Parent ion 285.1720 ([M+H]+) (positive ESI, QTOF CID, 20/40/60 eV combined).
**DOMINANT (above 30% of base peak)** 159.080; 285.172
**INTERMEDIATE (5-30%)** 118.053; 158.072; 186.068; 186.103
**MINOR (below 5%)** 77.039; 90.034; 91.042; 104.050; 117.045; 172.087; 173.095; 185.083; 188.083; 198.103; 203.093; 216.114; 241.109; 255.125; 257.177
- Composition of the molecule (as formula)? C16H20N4O
- Best-matching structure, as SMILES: Cc1nnc(-c2ccc(C(=O)NC3(C(C)C)CC3)cc2)[nH]1
- Name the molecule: 4-(5-methyl-4H-1,2,4-triazol-3-yl)-N-[1-(propan-2-yl)cyclopropyl]benzamide
